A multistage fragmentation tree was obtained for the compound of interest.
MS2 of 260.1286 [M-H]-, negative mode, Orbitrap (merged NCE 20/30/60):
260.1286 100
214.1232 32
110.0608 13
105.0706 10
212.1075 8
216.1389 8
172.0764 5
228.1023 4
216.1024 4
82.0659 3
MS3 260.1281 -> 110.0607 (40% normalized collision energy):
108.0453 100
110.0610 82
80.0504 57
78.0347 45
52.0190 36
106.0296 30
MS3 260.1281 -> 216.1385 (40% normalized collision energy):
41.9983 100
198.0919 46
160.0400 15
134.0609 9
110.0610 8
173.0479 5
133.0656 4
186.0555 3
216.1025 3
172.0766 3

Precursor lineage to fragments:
C15H18NO3- -(C9H10O2)-> C6H8NO-
C15H18NO3- -(CO2)-> C14H18NO-
Which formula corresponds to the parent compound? C15H19NO3. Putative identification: 1-(3,5-DIMETHYLBENZOYL)PIPERIDINE-2-CARBOXYLIC ACID. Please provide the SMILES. Cc1cc(C)cc(C(=O)N2CCCCC2C(=O)O)c1.
